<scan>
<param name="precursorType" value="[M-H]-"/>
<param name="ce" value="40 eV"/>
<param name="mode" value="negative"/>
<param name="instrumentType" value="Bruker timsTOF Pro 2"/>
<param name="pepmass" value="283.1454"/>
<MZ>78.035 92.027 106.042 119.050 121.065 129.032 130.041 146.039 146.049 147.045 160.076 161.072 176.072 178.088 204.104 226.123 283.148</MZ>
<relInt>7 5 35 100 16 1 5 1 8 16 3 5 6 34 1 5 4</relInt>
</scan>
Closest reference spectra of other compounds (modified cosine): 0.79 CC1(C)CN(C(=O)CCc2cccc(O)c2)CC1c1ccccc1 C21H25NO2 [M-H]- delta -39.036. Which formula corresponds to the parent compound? C17H20N2O2. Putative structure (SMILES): n1cccc(C(C)N(C)C(=O)CCc2cccc(O)c2)c1.
